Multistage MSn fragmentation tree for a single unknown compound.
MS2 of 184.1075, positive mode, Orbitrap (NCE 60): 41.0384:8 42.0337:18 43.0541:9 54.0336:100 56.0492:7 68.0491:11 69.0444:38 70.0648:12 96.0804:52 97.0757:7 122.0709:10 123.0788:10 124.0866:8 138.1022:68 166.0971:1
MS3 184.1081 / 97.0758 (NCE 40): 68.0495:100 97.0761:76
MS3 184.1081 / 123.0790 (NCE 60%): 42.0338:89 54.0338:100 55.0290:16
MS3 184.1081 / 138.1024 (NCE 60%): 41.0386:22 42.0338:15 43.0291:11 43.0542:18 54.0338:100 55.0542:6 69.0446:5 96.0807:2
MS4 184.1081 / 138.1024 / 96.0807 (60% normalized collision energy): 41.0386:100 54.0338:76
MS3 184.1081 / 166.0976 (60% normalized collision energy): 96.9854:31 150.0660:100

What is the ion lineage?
C8H14N3O2+, minus C2H5O2 gives C6H9N3+
C8H14N3O2+, minus CH2O2 gives C7H12N3+, minus CH2N2 gives C6H10N+
C8H14N3O2+, minus H2O gives C8H12N3O+
adduct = [M+H]+
formula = C8H13N3O2
smiles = CC(C)c1nc(CC(=O)O)n(C)n1
